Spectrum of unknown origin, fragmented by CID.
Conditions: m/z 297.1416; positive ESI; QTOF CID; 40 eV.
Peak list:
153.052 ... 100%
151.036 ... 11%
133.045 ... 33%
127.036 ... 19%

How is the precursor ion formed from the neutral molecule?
[M+H]+
Dominant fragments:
153.052 C9H7F2+, 151.036 C9H5F2+, 133.045 C9H6F+
Label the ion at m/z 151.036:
C9H5F2+
If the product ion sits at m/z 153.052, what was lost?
C6H12N2O2
Molecular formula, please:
C15H18F2N2O2
Predicted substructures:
amide; alcohol; tertiary amine; benzene ring; piperidine; aryl fluoride
What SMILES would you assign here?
NC(=O)C1(O)CCCN(CC=Cc2ccc(F)cc2F)C1
